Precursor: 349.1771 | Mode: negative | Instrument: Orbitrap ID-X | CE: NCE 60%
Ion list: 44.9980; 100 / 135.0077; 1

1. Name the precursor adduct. [M+HCOO]-
2. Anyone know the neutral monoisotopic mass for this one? 304.1787
3. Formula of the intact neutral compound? C17H24N2O3
4. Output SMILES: COc1ccc(CNC(=O)NC2CCC23CCOCC3)cc1
